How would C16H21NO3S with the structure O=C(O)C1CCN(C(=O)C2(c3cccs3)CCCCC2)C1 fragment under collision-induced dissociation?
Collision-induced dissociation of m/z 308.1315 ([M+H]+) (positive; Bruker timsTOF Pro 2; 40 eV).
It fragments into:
165.074 = 38.5
142.050 = 3.0
123.027 = 6.0
109.065 = 2.4
97.011 = 100.0
81.070 = 10.7
